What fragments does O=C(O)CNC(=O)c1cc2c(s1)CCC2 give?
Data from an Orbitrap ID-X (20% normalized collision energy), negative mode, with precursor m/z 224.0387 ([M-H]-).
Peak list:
strong (>30%): 121.011 [C7H5S-] 123.027 [C7H7S-] 224.038 [C10H10NO3S-]
medium (5-30%): 109.011 [C6H5S-] 180.048 [C9H10NOS-]
weak (<5%): 100.004 [C3H2NO3-] 153.037 [C8H9OS-] 167.017
